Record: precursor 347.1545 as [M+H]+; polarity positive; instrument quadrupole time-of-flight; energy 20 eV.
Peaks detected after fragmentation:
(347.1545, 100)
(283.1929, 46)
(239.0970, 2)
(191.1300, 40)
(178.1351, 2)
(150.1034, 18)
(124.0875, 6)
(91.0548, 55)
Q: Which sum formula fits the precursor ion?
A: C17H23N4O2S+
Q: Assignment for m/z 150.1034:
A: C8H12N3+
Q: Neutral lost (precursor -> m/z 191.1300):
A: C7H8O2S
Q: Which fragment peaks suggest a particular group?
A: 91.0548 = benzyl/tropylium
Q: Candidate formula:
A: C17H22N4O2S
Q: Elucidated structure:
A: Cc1cnc(N2CCN(S(=O)(=O)Cc3ccccc3)CC2)nc1C
